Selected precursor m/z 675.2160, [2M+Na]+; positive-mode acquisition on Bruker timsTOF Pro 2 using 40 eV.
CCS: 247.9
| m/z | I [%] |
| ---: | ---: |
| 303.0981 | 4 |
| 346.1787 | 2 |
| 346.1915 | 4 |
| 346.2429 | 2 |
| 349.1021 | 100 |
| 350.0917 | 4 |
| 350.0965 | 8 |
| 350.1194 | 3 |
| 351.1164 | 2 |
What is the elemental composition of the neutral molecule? C15H14N6O3. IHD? 12.
